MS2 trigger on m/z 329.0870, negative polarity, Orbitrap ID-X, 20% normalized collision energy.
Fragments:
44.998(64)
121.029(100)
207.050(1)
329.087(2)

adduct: [M+HCOO]-
formula: C13H16O7
rdbe: 6
class: Organic oxygen compounds > Organooxygen compounds
np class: Shikimates and Phenylpropanoids / Phenolic acids (C6-C1) / Simple phenolic acids
smiles: OC1C(CO)OC(Oc2ccccc2C=O)C(O)C1O
name: Helicin
reported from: Crepis foetida
